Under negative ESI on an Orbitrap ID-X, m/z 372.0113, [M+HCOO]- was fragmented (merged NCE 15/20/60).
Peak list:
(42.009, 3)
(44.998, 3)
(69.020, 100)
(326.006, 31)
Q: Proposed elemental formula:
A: C11H11BrFN5O
Q: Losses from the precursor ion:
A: CH2O2 (formic acid from the adduct) to 326.006
Q: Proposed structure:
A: Cc1c(Br)cc(F)cc1C(=O)NCCn1ncnn1
